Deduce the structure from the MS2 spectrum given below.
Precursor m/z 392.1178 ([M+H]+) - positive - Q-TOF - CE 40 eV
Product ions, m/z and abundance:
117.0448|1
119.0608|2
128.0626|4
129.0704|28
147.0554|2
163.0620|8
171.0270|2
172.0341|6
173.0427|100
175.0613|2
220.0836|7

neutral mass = 391.1103
precursor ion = C20H18N5O2S+
fragments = 220.0836 C9H10N5O2+; 173.0427 C11H9S+; 172.0341 C11H8S+; 163.0620 C7H7N4O+
formula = C20H17N5O2S
rdbe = 15
groups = amide, benzene ring, thiophene
smiles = c1nnnn1-c1ccc(OCC(=O)NC(c2ccccc2)c2cccs2)cc1
